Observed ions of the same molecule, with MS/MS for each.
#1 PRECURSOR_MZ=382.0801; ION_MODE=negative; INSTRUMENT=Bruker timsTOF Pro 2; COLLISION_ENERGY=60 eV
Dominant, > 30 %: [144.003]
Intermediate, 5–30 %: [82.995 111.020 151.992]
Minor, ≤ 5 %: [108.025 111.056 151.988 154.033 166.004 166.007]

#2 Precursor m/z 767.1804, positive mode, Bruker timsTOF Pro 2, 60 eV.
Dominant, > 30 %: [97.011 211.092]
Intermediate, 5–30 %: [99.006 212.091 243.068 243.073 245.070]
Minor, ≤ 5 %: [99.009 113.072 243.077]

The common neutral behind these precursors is 383.0874 from 382.0801 as [M-H]-, 383.0866 from 767.1804 as [2M+H]+.
Formula	C17H19ClFN3O2S
Fragments	from the [2M+H]+ precursor, 113.072 C5H9N2O+; 97.011 C5H5S+
Smiles	CCN(CC(=O)NCc1cccs1)CC(=O)Nc1cc(Cl)ccc1F
